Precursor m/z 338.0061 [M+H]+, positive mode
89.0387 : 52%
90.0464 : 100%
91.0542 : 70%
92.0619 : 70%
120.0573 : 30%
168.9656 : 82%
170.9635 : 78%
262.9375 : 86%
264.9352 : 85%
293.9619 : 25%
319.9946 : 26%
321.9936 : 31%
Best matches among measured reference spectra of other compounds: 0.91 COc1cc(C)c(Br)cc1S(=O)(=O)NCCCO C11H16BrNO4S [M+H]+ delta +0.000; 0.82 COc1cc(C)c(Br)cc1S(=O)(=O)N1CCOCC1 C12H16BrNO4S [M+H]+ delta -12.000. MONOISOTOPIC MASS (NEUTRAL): 336.9983. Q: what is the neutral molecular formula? C11H16BrNO4S. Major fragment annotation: 262.9375 C8H8BrO3S+, 168.9656 C7H6Br+, 92.0619 C7H8+, 91.0542 C7H7+, 90.0464 C7H6+. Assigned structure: COc1cc(C)c(Br)cc1S(=O)(=O)NCC(C)O. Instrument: Bruker timsTOF Pro 2. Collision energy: stepped 20/40/60 eV. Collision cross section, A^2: 164.6.
